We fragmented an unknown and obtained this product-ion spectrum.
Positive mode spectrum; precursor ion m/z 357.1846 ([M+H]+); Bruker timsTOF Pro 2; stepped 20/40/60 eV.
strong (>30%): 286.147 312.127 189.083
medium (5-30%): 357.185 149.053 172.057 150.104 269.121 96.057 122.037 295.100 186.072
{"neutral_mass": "356.1761", "precursor_ion": "C18H22FN6O+", "fragments": "312.127 C16H15FN5O+, 286.147 C15H17FN5+, 189.083 C11H10FN2+", "neutral_losses": "C2H7N (dimethylamine or ethylamine) to 312.127", "formula": "C18H21FN6O", "rdbe": "11", "groups": "aniline nitrogen; nitrile; urea; benzene ring; piperidine; pyrazole; aryl fluoride", "smiles": "CCNC(=O)Nc1c[nH]nc1C1CCCN(c2cccc(F)c2C#N)C1"}
